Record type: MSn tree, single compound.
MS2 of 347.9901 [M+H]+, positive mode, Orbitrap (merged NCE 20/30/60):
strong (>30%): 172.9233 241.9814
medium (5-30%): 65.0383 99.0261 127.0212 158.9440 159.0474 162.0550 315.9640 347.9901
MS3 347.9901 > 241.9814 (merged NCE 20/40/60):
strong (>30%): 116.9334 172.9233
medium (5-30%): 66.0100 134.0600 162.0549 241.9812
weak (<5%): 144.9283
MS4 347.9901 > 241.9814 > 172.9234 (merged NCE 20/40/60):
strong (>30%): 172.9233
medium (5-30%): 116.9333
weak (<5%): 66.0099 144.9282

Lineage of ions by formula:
C12H15BrNO4S+ -(C3H6O2S)-> C9H9BrNO2+ -(C4H7N)-> C5H2BrO2+
From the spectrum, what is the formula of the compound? C12H14BrNO4S. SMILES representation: COC(=O)CSC1CCN(C(=O)c2ccc(Br)o2)C1.
